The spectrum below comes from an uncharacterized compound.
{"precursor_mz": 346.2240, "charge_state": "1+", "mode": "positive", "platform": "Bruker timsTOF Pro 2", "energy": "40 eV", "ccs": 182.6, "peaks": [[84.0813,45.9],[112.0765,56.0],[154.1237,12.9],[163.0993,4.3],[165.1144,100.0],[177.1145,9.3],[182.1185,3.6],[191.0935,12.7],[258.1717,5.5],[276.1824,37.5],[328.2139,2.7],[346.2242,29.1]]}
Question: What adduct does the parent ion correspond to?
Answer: [M+H]+
Question: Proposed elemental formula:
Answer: C18H27N5O2
Question: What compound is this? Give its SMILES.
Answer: CCCC(=O)N1CCCC(C(=O)Nc2cncnc2N2CCCC2)C1
